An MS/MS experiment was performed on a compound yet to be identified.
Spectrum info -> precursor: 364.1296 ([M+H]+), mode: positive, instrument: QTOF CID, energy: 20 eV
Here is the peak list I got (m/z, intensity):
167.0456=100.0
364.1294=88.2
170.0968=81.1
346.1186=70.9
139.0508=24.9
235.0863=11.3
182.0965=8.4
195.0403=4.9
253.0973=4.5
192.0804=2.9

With [M+H]+ as the ion type, we get M = 364.1296 - 1.0073 = 363.1223.
Searched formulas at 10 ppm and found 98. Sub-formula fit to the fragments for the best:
C13H17N9O2S -0.7 ppm, 100%
C20H17N3O4 +1.1 ppm, 100%
C10H15F2N9O4 +2.3 ppm, 100%
C18H22NO5P -3.4 ppm, 100%
C14H18N7O3P +4.0 ppm, 100%
Tie-break: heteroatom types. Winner C20H17N3O4 (+1.1 ppm, RDBE 14); runner-up C13H17N9O2S needs more element kinds.
Working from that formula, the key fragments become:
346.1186 C20H16N3O3+, loss of water (H2O)
253.0973 C15H13N2O2+, loss of C5H5NO2
235.0863 C15H11N2O+, loss of C5H7NO3
195.0403 C8H7N2O4+, loss of C12H11N
182.0965 C13H12N+, loss of C7H6N2O4
170.0968 C12H12N+, loss of C8H6N2O4
167.0456 C7H7N2O3+, loss of C13H11NO
139.0508 C6H7N2O2+, loss of C14H11NO2
What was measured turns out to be O=C(CN1C(=O)C(=O)N(C2CC2)C1=O)Nc1ccccc1-c1ccccc1, i.e. C20H17N3O4.
